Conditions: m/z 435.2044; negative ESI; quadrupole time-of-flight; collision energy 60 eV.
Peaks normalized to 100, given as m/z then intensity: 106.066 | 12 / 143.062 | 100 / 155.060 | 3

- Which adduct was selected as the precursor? [M+HCOO]-
- Deduce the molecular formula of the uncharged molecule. C23H26N4O2
- Structure, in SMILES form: Cc1cncc(CC(=O)NC2CC(Cn3ccnc3-c3ccccc3)CC2O)c1
- Compound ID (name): rac-N-[(1R,2R)-2-hydroxy-4-[(2-phenyl-1H-imidazol-1-yl)methyl]cyclopentyl]-2-(5-methylpyridin-3-yl)acetamide
